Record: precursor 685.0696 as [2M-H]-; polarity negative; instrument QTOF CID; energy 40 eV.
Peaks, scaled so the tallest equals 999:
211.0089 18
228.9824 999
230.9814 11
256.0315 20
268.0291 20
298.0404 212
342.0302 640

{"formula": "C15H15Cl2NO4", "fragments": "342.0302 C15H14Cl2NO4-, 298.0404 C14H14Cl2NO2-", "smiles": "C1(C(=O)N2CCOCC2C(=O)O)CC1c1cc(Cl)cc(Cl)c1"}
